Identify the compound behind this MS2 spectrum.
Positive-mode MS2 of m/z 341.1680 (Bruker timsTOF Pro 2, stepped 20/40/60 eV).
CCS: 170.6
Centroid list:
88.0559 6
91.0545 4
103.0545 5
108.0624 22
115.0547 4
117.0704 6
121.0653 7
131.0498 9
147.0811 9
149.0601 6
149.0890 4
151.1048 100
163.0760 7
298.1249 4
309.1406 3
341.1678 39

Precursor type [M+H]+; M(neutral) = 341.1680 - 1.0073 = 340.1607 Da.
How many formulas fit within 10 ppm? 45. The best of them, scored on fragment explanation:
C12H20N8O4 -0.1 ppm, 86%
C18H26FO3P +1.1 ppm, 84%
C17H22F2N2O3 +2.6 ppm, 100%
The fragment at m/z 88.0559 argues against C12H20N8O4, since only C17H22F2N2O3 gives a fit, namely C4H7FN+.
Top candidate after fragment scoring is C17H22F2N2O3 at +2.6 ppm with RDBE 7.
Reading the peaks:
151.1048 C6H13F2N2+, loss of C11H10O3
149.0890 C6H11F2N2+, loss of C11H12O3
149.0601 C9H9O2+, loss of C8H14F2N2O
121.0653 C8H9O+, loss of C9H14F2N2O2
117.0704 C9H9+, loss of C8H14F2N2O3
108.0624 C4H8F2N+, loss of C13H15NO3
103.0545 C8H7+, loss of C9H16F2N2O3
91.0545 C7H7+, loss of C10H16F2N2O3; benzyl/tropylium
88.0559 C4H7FN+, loss of C13H16FNO3
This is methyl 4-{3-[4-(2,2-difluoroethyl)piperazin-1-yl]-3-oxopropyl}benzoate (C17H22F2N2O3): C(=O)(CCc1ccc(C(=O)OC)cc1)N1CCN(CC(F)F)CC1
